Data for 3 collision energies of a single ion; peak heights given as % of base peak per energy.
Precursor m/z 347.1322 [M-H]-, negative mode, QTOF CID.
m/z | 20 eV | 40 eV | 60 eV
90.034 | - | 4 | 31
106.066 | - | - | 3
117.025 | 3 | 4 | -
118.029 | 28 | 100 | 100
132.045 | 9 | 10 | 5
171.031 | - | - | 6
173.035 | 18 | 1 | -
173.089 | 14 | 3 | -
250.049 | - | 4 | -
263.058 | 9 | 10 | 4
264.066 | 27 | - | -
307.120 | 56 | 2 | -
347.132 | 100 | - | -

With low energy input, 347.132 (C17H17F2N4O2-) is the prominent product ion; with high energy input, 118.029 (C7H4NO-) is.
{"fragments": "307.120 C17H15N4O2-; 173.089 C8H11F2N2-; 173.035 C9H5N2O2-; 118.029 C7H4NO-; 90.034 C6H4N-", "formula": "C17H18F2N4O2", "smiles": "CC(C)Cn1ncc(C(=O)NCc2nc3ccccc3o2)c1C(F)F", "name": "N-[(1,3-benzoxazol-2-yl)methyl]-5-(difluoromethyl)-1-(2-methylpropyl)-1H-pyrazole-4-carboxamide"}
